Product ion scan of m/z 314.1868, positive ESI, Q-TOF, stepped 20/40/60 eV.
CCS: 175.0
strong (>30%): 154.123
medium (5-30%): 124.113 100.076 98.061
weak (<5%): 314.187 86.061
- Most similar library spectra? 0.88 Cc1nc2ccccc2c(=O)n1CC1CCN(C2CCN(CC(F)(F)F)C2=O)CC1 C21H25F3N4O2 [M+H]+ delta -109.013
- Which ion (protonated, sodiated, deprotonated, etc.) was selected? [M+H]+
- Formulas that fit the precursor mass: C18H23N3O2 (+1.6 ppm), C14H29ClFNO3 (-7.9 ppm), C11H28N3O5P (+9.2 ppm); 26 CHNOPSFCl formulas within 10 ppm
- Formula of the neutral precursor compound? C18H23N3O2
- Proposed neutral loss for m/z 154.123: C9H8N2O
- Calc. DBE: 9
- Predicted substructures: tertiary amine; benzene ring; morpholine
- Give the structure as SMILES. c1ccc(-c2noc(CCN3CCOCC3CC3CC3)n2)cc1
- What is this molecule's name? 3-(cyclopropylmethyl)-4-[2-(3-phenyl-1,2,4-oxadiazol-5-yl)ethyl]morpholine
